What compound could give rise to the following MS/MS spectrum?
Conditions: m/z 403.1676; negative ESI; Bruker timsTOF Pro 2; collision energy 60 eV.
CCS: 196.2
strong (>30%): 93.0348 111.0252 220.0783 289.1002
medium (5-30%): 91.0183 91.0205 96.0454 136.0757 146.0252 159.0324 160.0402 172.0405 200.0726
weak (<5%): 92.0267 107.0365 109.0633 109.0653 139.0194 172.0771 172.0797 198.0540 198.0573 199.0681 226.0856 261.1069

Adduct [M+HCOO]- -> M = 403.1676 - 44.9982 = 358.1694 Da
64 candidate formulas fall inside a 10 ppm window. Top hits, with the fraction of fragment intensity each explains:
C20H23FN2O3 +0.4 ppm, 100%
C16H22N8S +1.6 ppm, 100%
C20H26N2O2S -5.9 ppm, 100%
Equal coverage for C20H23FN2O3 and C16H22N8S in the MS/MS; the formula we report is C20H23FN2O3 (+0.4 ppm, RDBE 10).
Reading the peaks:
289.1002 C15H14FN2O3-, loss of C6H10O2
220.0783 C12H11FNO2-, loss of C9H13NO3
136.0757 C8H10NO-, loss of C13H14FNO4
111.0252 C6H4FO-, loss of C15H20N2O4
93.0348 C6H5O-, loss of C15H19FN2O4
For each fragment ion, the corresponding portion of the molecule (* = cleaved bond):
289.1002 *C(=O)NC1CC2(CCN(C(=O)c3cc(O)ccc3F)C2)C1
111.0252 *c1cc(O)ccc1F
93.0348 *C(=O)C1CC12CC2
Answer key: N-[6-(2-fluoro-5-hydroxybenzoyl)-6-azaspiro[3.4]octan-2-yl]spiro[2.2]pentane-1-carboxamide (C20H23FN2O3); SMILES C1N(C(=O)c2cc(O)ccc2F)CCC12CC(NC(=O)C1CC13CC3)C2
No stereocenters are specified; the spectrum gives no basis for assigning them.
